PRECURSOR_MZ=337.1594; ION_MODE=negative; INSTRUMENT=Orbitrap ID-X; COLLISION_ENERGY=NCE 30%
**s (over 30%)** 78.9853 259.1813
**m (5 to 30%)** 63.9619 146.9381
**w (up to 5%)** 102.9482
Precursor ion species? [M-H]-
Which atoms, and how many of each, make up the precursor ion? C17H25N2O3S-
Fragment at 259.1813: C16H23N2O-
Molecular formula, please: C17H26N2O3S
IHD? 6
Compound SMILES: CC(NC(=O)CN(C1CCCCC1)S(C)(=O)=O)c1ccccc1
